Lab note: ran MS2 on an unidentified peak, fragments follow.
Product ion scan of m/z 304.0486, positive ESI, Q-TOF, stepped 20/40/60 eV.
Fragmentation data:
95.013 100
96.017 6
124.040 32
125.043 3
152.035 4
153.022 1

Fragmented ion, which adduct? [M+H]+. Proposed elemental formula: C14H10ClN3O3. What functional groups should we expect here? amide, benzene ring, furan, aryl chloride. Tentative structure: n1oc(CNC(=O)c2ccco2)nc1-c1ccccc1Cl.
